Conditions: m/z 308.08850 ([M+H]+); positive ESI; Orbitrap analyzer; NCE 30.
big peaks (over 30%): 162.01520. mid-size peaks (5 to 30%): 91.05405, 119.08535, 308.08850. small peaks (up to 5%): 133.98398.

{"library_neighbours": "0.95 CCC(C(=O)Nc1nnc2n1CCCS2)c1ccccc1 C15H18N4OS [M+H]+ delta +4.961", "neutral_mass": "307.0813", "candidate_formulas": "C14H17N3OS2 (-0.3 ppm), C13H19ClFNO2S (+1.0 ppm), C6H19ClFN7S2 (-1.2 ppm), C14H9N7O2 (-1.8 ppm), C10H20ClF2NO3S (-2.7 ppm); 28 CHNOPSFCl formulas within 5 ppm", "formula": "C14H17N3OS2", "precursor_ion": "C14H18N3OS2+", "fragments": "162.01520 C4H8N3S2+; 119.08535 C9H11+; 91.05405 C7H7+", "smiles": "CCSc1nnc(NC(=O)C(CC)c2ccccc2)s1", "name": "N-[5-(ethylsulfanyl)-1,3,4-thiadiazol-2-yl]-2-phenylbutanamide"}
